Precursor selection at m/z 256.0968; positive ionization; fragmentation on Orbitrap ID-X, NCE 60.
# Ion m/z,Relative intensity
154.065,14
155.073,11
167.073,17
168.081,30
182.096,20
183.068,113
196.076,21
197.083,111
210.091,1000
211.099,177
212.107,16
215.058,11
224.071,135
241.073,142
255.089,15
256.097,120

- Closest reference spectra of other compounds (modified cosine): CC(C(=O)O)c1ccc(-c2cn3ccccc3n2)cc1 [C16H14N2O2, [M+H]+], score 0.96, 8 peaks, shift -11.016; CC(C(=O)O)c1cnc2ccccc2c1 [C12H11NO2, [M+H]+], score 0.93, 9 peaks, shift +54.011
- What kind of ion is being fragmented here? [M+H]+
- Neutral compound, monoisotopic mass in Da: 255.0895
- Formula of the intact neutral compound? C15H13NO3
- Annotated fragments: 241.073 C14H11NO3+, 211.099 C14H13NO+, 210.091 C14H12NO+
- Compound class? Benzopyrans / 1-benzopyrans
- SMILES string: CC(C(=O)O)c1ccc2c(c1)Cc1cccnc1O2
- Title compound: pranoprofen
